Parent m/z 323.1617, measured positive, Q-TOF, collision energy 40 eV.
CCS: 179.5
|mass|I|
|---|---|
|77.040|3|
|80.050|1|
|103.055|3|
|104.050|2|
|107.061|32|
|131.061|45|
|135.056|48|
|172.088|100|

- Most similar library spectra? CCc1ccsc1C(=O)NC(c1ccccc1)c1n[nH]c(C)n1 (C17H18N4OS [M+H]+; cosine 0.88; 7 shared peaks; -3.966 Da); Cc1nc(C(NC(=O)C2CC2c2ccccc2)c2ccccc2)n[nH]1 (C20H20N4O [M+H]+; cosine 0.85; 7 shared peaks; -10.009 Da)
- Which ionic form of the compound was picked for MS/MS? [M+H]+
- Identify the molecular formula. C17H18N6O
- Which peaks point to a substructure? 77.040 = phenyl
- Molecular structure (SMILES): c1(C(NC(=O)CCc2ccncn2)c2n[nH]c(C)n2)ccccc1
